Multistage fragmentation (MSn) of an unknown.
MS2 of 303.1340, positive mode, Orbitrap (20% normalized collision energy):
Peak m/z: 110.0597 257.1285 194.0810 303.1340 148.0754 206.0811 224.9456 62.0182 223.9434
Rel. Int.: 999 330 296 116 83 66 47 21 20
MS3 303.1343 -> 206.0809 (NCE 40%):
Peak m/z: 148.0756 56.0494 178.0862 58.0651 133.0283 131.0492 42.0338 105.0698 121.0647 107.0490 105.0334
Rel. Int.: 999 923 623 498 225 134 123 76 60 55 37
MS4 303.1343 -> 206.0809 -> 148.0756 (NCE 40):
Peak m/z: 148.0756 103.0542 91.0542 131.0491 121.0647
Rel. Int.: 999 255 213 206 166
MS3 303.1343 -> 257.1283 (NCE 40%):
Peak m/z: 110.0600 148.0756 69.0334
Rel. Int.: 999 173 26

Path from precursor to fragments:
C16H19N2O4+ -(C5H7NO)-> C11H12NO3+ -(C2H2O2)-> C9H10NO+
C16H19N2O4+ -(CH2O2)-> C15H17N2O2+
Adduct	[M+H]+
Formula	C16H18N2O4
Smiles	Cc1nc(CN2CCOc3ccccc3C2C(=O)O)oc1C
